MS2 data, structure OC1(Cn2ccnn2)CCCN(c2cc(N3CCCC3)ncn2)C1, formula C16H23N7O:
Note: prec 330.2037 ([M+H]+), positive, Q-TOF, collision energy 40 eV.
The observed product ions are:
strong (>30%): 142.1231 149.0954 177.1142 [C9H13N4+] 191.1294 [C10H15N4+] 192.1369 203.1294 [C11H15N4+] 243.1605 [C14H19N4+] 245.1762 [C14H21N4+]
medium (5-30%): 164.1068 165.1139 [C8H13N4+] 179.1184 261.1712 [C14H21N4O+]
